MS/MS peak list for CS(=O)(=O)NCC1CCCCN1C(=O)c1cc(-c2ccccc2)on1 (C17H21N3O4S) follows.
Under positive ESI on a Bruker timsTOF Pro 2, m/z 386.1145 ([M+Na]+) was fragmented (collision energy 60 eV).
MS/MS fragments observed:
>30%: 141.102 [C7H13N2O+]
5-30%: 78.040,96.080 [C6H10N+],105.034 [C7H5O+],116.049 [C8H6N+],139.085,172.040 [C10H6NO2+]
<5%: 103.049
CCS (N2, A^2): 189.4
